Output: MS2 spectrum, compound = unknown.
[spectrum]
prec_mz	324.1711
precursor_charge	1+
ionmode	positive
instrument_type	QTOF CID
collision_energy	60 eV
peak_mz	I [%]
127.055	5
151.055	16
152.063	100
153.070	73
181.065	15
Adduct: [M+H]+
Neutral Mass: 323.1634
Precursor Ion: C19H22N3O2+
Fragments: 181.065 C13H9O+, 153.070 C12H9+, 152.063 C12H8+, 151.055 C12H7+
Formula: C19H21N3O2
Rdbe: 11
Groups: amide, urea, benzene ring
Smiles: NC(=O)N1CCCN(C(=O)c2ccc(-c3ccccc3)cc2)CC1
